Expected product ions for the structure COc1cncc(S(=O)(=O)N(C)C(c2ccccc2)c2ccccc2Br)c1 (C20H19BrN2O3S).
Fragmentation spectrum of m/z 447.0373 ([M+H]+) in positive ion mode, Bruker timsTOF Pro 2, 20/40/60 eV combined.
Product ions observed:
109.0528 | 63 / 137.0713 | 7 / 138.0795 | 3 / 165.0700 | 41 / 166.0780 | 100 / 174.0225 | 9 / 194.0965 | 5 / 201.0329 | 47 /
244.9966 | 37 / 274.0232 | 27 / 447.0377 | 90
